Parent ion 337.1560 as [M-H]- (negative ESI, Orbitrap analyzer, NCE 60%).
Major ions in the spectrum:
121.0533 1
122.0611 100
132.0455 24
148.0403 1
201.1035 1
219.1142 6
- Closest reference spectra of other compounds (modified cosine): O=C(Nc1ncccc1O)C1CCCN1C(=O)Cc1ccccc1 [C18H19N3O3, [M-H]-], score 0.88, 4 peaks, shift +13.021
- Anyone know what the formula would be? C20H22N2O3
- SMILES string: Cc1ccc(NC(=O)C2CCCN2C(=O)Cc2ccccc2)c(O)c1
